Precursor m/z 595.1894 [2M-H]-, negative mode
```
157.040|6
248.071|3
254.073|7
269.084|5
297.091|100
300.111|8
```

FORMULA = C14H11FN6O
PRECURSOR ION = C28H21F2N12O2-
SMILES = O=C(Nc1ccc(Cc2nnn[nH]2)cc1)c1ccncc1F
INSTRUMENT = Bruker timsTOF Pro 2
COLLISION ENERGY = stepped 20/40/60 eV
CCS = 279.5
